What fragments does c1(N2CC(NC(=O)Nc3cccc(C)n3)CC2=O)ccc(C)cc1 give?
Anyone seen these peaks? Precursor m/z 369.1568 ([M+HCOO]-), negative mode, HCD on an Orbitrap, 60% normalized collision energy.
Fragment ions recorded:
41.9983 306
44.9979 451
66.0346 35
107.0615 999
